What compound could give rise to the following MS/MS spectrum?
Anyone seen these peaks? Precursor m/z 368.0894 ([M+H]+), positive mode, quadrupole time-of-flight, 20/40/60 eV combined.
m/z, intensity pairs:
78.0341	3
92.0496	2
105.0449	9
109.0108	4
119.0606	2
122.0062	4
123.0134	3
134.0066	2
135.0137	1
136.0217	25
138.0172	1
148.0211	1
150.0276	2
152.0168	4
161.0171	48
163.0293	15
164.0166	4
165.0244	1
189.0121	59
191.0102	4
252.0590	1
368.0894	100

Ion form [M+H]+; neutral M computed as 368.0894 - 1.0073 = 367.0821.
Taking C19H17N3OS2 from the 135 candidates at 10 ppm (+2.2 ppm error, RDBE 13).
Reading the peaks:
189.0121 C9H5N2OS+, loss of C10H13NS
164.0166 C8H6NOS+, loss of C11H12N2S
161.0171 C8H5N2S+, loss of C11H13NOS
152.0168 C7H6NOS+, loss of C12H12N2S
136.0217 C7H6NS+, loss of C12H12N2OS
122.0062 C6H4NS+, loss of C13H14N2OS
109.0108 C6H5S+, loss of C13H13N3OS
Product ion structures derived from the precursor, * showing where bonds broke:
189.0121 *C(=O)c1cnc(-c2ccccn2)s1
161.0171 *c1cnc(-c2ccccn2)s1
109.0108 *Sc1ccccc1*
The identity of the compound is CC1CCN(C(=O)c2cnc(-c3ccccn3)s2)c2ccccc2S1, formula C19H17N3OS2.
